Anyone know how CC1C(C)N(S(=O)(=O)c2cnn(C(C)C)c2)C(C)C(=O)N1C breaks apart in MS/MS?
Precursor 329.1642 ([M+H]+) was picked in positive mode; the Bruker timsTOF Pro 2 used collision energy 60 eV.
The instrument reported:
67.030 4
70.066 18
81.058 5
83.025 20
84.082 7
85.089 4
86.097 18
94.066 4
96.081 11
98.061 5
98.097 4
113.071 10
113.108 4
127.124 11
130.992 100
141.103 10
CCS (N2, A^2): 178.7
